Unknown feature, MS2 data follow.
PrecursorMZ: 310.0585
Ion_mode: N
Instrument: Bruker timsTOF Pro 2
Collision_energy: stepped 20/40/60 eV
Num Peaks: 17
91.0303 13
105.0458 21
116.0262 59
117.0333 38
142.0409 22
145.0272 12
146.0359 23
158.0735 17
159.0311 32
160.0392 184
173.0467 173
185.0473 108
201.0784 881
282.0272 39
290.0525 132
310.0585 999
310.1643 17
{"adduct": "[M-H]-", "neutral_losses": "FH (hydrogen fluoride) to 290.0525; C2H4 (ethylene) to 282.0272", "formula": "C12H11F2N5OS", "name": "6-(cyclopropylamino)-N-[5-(difluoromethyl)-1,3,4-thiadiazol-2-yl]pyridine-3-carboxamide", "smiles": "O=C(Nc1nnc(C(F)F)s1)c1ccc(NC2CC2)nc1"}
